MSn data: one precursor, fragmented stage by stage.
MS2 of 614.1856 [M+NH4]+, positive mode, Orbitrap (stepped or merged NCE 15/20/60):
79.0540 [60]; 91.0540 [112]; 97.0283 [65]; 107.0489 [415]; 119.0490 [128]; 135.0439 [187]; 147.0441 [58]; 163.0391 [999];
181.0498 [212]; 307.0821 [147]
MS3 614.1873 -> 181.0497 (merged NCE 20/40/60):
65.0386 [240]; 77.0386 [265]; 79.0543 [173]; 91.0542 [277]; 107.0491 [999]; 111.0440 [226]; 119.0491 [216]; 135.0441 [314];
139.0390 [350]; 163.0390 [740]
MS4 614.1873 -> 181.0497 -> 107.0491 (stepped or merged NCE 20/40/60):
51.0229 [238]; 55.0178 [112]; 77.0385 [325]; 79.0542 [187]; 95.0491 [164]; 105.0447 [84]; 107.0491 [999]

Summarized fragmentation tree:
C30H32NO13+ -(C21H23NO9)-> C9H9O4+ -(C2H2O3)-> C7H7O+
Formula: C30H28O13
Smiles: O=C1C=CC(O)(C=CC(=O)OCC2OC(Oc3ccc(O)cc3)C(O)C(OC(=O)C=CC3(O)C=CC(=O)C=C3)C2O)C=C1
